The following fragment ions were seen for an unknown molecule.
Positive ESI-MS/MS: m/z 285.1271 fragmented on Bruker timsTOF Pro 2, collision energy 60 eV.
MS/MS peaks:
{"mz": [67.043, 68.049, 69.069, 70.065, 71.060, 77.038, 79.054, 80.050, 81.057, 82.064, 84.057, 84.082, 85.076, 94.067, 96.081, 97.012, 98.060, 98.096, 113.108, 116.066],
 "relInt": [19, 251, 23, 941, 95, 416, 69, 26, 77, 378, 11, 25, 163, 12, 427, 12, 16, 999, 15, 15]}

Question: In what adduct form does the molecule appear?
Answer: [M+H]+
Question: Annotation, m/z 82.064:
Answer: C5H8N+
Question: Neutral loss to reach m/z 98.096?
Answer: C7H9NO3S
Question: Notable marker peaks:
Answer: 84.082 = tetrahydropyridinium (piperidine type); 77.038 = phenyl
Question: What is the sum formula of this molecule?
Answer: C13H20N2O3S
Question: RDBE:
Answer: 5
Question: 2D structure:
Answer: COc1ccccc1S(=O)(=O)NC1CCN(C)CC1
